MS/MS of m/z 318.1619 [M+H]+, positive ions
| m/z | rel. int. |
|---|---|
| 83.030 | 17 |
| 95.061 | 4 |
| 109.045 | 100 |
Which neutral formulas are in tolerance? C9H22ClF2N7O (+1.2 ppm), C14H21F2N3O3 (-1.5 ppm), C17H20FN3O2 (+2.1 ppm), C9H24FN5O4S (+4.2 ppm), C10H17F2N9O (+7.0 ppm); 29 CHNOPSFCl formulas within 10 ppm
Anyone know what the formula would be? C17H20FN3O2
Assign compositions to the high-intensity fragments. 109.045 C7H6F+
Fingerprint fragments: 109.045 = fluorobenzyl
In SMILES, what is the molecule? Cc1nc(C(=O)N(Cc2ccc(F)cc2)C2CCOCC2)c[nH]1
Instrument: Bruker timsTOF Pro 2
Energy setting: 60 eV
Collision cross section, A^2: 179.7
